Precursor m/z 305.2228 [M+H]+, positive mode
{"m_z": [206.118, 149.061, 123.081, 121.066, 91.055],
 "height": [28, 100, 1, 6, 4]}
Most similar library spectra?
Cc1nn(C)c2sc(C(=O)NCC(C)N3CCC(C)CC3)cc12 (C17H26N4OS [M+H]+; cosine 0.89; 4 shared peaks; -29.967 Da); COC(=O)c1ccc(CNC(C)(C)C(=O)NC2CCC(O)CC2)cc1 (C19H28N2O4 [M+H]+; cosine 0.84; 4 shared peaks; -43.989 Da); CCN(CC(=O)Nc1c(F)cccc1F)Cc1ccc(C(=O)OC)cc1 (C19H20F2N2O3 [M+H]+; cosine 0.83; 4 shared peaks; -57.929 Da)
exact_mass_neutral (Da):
304.2151
Which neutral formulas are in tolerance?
C11H28N8S (-0.8 ppm), C18H28N2O2 (+1.5 ppm), C15H29FN2O3 (-2.3 ppm), C16H27F3N2 (+9.5 ppm); 9 CHNOPSFCl formulas within 10 ppm
Formula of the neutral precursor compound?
C18H28N2O2
Top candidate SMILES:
c1(C(=O)NCCCN2CCCCC2C)ccc(C)c(OC)c1
Instrument:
Bruker timsTOF Pro 2
Energy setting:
40 eV
Collision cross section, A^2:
177.1
